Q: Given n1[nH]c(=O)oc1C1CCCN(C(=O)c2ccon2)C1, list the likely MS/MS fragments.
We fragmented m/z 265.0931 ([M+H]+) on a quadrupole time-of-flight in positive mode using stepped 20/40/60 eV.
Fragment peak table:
No.	Mass	relative abundance
1	94.066	13
2	96.009	100
3	110.061	12
4	179.082	36
5	189.067	18
6	196.072	18
7	207.077	97
8	265.094	72
